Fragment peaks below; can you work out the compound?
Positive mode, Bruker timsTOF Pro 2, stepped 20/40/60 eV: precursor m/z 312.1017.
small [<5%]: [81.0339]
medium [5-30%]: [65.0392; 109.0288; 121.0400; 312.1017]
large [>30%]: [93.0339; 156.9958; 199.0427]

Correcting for [M+H]+, the parent compound comes out at 312.1017 - 1.0073 = 311.0944 Da.
Candidates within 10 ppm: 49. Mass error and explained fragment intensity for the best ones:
C11H11F2N7O2 +0.6 ppm, 100%
C12H15FN5O2P -1.0 ppm, 100%
C13H17N3O4S +1.4 ppm, 100%
C13H15ClFN5O -1.6 ppm, 100%
C11H22NO5PS -3.9 ppm, 100%
Tie-break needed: C13H17N3O4S = C11H11F2N7O2 on fragment coverage. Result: C13H17N3O4S (+1.4 ppm, RDBE 7).
Product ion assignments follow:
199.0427 C9H11O3S+, loss of C4H7N3O
156.9958 C6H5O3S+, loss of C7H13N3O
93.0339 C6H5O+, loss of C7H13N3O3S
65.0392 C5H5+, loss of C8H13N3O4S
These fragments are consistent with N-(5-ethyl-1,3,4-oxadiazol-2-yl)-4-(propan-2-yloxy)benzene-1-sulfonamide, C13H17N3O4S (CCc1nnc(NS(=O)(=O)c2ccc(OC(C)C)cc2)o1).
